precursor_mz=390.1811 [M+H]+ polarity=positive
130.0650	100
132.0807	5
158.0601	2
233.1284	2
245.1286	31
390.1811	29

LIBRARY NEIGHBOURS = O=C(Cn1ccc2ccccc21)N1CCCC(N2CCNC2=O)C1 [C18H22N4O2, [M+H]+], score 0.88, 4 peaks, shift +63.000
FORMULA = C23H23N3O3
FRAGMENTS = 245.1286 C14H17N2O2+; 132.0807 C9H10N+; 130.0650 C9H8N+
RDBE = 14
SMILES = O=C1COCC(CC2CN(C(=O)Cn3ccc4ccccc43)c3ccccc32)N1
INSTRUMENT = Orbitrap ID-X
COLLISION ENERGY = NCE 20
